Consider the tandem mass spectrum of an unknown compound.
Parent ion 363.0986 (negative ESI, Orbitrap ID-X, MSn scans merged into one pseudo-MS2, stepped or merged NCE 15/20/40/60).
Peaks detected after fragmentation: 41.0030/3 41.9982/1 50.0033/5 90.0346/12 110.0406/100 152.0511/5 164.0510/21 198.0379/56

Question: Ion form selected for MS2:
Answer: [M-H]-
Question: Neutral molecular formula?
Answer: C18H18F2N2O2S
Question: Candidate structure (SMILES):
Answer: c1c(F)cccc1NC(=O)CCSCCC(=O)Nc1cccc(F)c1
Question: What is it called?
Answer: 3-{[3-(3-fluoroanilino)-3-oxopropyl]sulfanyl}-N-(3-fluorophenyl)propanamide
